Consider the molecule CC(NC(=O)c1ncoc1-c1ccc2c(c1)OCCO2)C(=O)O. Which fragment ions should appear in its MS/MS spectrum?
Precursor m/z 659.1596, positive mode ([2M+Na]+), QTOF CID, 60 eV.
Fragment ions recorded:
s (over 30%)	270.038,341.074
m (5 to 30%)	226.051,230.047
w (up to 5%)	175.060,202.052
CCS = 240.0
